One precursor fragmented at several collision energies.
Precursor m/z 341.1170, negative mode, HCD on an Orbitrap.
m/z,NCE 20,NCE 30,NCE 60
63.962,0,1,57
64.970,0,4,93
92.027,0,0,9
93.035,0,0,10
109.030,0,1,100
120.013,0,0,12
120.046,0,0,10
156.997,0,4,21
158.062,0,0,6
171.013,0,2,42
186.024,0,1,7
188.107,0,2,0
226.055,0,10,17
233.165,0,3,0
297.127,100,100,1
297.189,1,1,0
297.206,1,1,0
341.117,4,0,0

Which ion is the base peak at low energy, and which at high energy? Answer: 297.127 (C14H21N2O3S-) and 109.030 (C6H5O2-), respectively.
What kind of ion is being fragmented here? [M-H]-
Which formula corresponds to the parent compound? C15H22N2O5S
Structure, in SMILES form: COc1ccc(C(=O)O)c(S(=O)(=O)NCC2CC(N(C)C)C2)c1
